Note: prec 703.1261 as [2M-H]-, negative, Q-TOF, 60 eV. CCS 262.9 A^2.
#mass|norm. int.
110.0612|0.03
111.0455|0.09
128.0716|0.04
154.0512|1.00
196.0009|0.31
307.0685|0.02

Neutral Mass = 352.0664
Formula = C14H16N4O3S2
Fragments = 196.0009 C7H6N3S2-; 154.0512 C7H8NO3-; 128.0716 C6H10NO2-; 111.0455 C6H7O2-
Smiles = Cc1ccsc1-c1nsc(NC(=O)NC2CCC(C(=O)O)C2)n1
